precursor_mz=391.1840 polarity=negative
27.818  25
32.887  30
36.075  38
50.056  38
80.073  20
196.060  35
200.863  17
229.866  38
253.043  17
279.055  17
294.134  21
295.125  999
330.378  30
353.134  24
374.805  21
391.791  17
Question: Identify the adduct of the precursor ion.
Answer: [M-H]-
Question: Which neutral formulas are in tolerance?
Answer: C21H26F2N2O3 (+0.3 ppm), C19H26ClFN6 (+5.4 ppm), C15H29ClN6O4 (-6.6 ppm), C15H32F3N2O2PS (+9.8 ppm); 85 CHNOPSFCl formulas within 10 ppm
Question: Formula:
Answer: C21H26F2N2O3
Question: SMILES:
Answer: O=C(NC1CC1c1ccc(OC(F)F)cc1)C1CCCN1C(=O)C1CCCC1
Question: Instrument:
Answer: Bruker timsTOF Pro 2
Question: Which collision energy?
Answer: 40 eV
Question: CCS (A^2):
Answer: 209.9
